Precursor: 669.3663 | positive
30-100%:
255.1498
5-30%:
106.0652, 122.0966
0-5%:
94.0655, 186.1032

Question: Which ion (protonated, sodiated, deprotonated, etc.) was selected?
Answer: [2M+H]+
Question: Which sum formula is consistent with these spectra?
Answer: C20H22N4O
Question: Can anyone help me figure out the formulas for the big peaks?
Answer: 255.1498 C16H19N2O+, 186.1032 C11H12N3+, 122.0966 C8H12N+, 106.0652 C7H8N+
Question: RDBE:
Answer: 12
Question: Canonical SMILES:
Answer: CCN(C(=O)Cc1ccc(NCc2ncc[nH]2)cc1)c1ccccc1
Question: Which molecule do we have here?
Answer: N-ethyl-2-(4-{[(1H-imidazol-2-yl)methyl]amino}phenyl)-N-phenylacetamide
Question: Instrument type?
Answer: Bruker timsTOF Pro 2
Question: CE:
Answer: 60 eV
Question: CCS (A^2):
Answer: 264.4
